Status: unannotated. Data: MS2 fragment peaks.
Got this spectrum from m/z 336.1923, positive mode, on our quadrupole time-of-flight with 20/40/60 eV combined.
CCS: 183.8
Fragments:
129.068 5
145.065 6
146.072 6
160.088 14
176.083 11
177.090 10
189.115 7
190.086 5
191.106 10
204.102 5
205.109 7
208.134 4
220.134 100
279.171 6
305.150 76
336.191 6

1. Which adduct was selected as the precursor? [M+H]+
2. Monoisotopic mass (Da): 335.1845
3. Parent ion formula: C17H26N3O4+
4. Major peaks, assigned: 305.150 C16H21N2O4+; 279.171 C15H23N2O3+; 220.134 C13H18NO2+; 205.109 C12H15NO2+; 191.106 C12H15O2+; 189.115 C12H15NO+; 177.090 C11H13O2+; 160.088 C9H10N3+
5. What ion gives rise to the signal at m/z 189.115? C12H15NO+
6. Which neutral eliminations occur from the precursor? CH5N (methylamine) to 305.150
7. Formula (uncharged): C17H25N3O4
8. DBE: 7
9. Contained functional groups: amide, methoxy, tertiary amine, urea, benzene ring
10. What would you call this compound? 1-[3-(7,8-dimethoxy-2,3,4,5-tetrahydro-1H-3-benzazepin-3-yl)propanoyl]-3-methylurea
11. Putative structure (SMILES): CNC(=O)NC(=O)CCN1CCc2cc(OC)c(OC)cc2CC1
